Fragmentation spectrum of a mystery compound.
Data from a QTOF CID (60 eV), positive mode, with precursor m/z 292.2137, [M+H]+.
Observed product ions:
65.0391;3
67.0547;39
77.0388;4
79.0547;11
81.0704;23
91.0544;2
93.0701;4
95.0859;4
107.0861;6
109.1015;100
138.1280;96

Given [M+H]+, one obtains M = 292.2137 - 1.0073 = 291.2064 Da.
Searched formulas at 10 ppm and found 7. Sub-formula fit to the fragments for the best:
C15H25N5O +1.8 ppm, 100%
C12H26FN5O2 -2.2 ppm, 90%
C13H30N3O2P -3.9 ppm, 90%
C12H29N5OS -9.8 ppm, 90%
Since C15H25N5O explains more fragment intensity than any rival, it was chosen (+1.8 ppm, RDBE 6).
Main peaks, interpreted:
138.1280 C9H16N+, loss of C6H10N4O
109.1015 C8H13+, loss of C7H13N5O
107.0861 C8H11+, loss of C7H15N5O
95.0859 C7H11+, loss of C8H15N5O
93.0701 C7H9+, loss of C8H17N5O
81.0704 C6H9+, loss of C9H17N5O
79.0547 C6H7+, loss of C9H19N5O
77.0388 C6H5+, loss of C9H21N5O
67.0547 C5H7+, loss of C10H19N5O
The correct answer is N-[(1-ethyl-1H-1,2,3-triazol-4-yl)methyl]-decahydroisoquinoline-1-carboxamide, C15H25N5O, SMILES CCn1cc(CNC(=O)C2NCCC3CCCCC32)nn1.
